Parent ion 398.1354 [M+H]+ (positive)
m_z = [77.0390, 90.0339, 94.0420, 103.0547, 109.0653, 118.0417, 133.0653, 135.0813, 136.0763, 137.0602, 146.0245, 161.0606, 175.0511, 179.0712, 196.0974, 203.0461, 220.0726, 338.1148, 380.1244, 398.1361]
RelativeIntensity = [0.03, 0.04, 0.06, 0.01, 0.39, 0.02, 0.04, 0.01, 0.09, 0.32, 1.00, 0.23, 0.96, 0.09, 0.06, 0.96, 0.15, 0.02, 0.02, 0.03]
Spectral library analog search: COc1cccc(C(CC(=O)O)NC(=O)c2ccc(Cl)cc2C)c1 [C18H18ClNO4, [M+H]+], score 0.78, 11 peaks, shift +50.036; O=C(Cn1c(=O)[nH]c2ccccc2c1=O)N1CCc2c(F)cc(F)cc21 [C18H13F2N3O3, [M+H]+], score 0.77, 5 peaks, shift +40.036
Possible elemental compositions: C13H25ClN5O5P (-0.2 ppm), C20H19N3O6 (+1.9 ppm), C14H23ClF2N5O2P (+8.9 ppm), C15H22ClF6NO2 (+9.6 ppm); 142 CHNOPSFCl formulas within 10 ppm
Candidate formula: C20H19N3O6
What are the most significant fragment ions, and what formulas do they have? 203.0461 C10H7N2O3+, 175.0511 C9H7N2O2+, 146.0245 C8H4NO2+
Informative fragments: 77.0390 = phenyl
Groups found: carboxylic acid, amide, methoxy, benzene ring, pyrimidine
Report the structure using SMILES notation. COc1cccc(C(CC(=O)O)NC(=O)Cn2c(=O)[nH]c3ccccc3c2=O)c1
MS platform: Bruker timsTOF Pro 2
CE: 20/40/60 eV combined
CCS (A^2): 193.1
